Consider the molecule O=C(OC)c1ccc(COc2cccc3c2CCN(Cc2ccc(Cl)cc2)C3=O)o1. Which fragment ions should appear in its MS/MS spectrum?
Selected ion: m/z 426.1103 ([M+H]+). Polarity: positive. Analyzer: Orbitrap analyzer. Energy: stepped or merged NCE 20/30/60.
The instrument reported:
strong (>30%): 125.0152 [C7H6Cl+] 139.0391 [C7H7O3+]
medium (5-30%): 426.1102 [C23H21ClNO5+] 111.0438 [C6H7O2+] 162.0550 [C9H8NO2+] 79.0175 [C5H3O+] 148.0517
weak (<5%): 287.0726 314.1039 83.0488 [C5H7O+] 300.0874 [C16H14NO5+] 286.0647
